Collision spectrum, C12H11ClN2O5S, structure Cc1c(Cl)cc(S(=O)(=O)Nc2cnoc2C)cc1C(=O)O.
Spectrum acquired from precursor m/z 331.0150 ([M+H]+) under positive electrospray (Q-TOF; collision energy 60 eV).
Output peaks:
<mass>154.9919 141.0129 126.0030 125.0155 113.0200 113.0137 108.0036 103.0527 89.0370 77.0386</mass>
<intensity>3 3 3 7 5 5 16 3 4 100</intensity>
